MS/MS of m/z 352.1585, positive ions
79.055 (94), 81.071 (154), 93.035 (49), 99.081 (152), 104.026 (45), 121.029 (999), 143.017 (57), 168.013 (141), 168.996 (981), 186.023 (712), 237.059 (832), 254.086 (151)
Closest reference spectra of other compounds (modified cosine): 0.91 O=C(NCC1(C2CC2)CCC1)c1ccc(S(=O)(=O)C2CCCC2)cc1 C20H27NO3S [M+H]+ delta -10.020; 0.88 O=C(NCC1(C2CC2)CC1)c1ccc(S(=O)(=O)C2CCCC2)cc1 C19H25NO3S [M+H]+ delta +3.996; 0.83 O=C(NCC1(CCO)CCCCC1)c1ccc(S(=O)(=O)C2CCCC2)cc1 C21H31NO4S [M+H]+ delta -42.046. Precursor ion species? [M+H]+. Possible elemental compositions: C18H25NO4S (+2.3 ppm), C10H22ClN9O3 (-6.2 ppm), C9H24F3N7S2 (+7.3 ppm); 54 CHNOPSFCl formulas within 10 ppm. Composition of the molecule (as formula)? C18H25NO4S. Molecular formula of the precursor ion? C18H26NO4S+. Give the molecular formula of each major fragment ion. 237.059 C12H13O3S+; 186.023 C7H8NO3S+; 168.996 C7H5O3S+. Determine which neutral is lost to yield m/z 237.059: C6H13NO. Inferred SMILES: O=C(NCC1(CCO)CC1)c1ccc(S(=O)(=O)C2CCCC2)cc1. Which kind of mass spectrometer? Bruker timsTOF Pro 2. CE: 40 eV. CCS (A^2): 193.5.
